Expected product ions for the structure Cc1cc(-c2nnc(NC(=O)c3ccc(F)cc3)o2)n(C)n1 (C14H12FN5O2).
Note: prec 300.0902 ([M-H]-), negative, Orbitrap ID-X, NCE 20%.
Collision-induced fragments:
135.0668 (16)[C6H7N4-]  163.0305 (59)  163.0616 (13)[C7H7N4O-]  300.0891 (100)[C14H11FN5O2-]
